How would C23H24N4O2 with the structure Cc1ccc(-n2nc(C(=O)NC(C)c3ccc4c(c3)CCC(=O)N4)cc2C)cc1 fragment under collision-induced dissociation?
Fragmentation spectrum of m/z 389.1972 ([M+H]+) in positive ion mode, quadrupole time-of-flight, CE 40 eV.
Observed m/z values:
DOMINANT (> 30 %): 174.0920, 199.0871
INTERMEDIATE (5–30 %): 132.0825, 146.0603, 216.1158
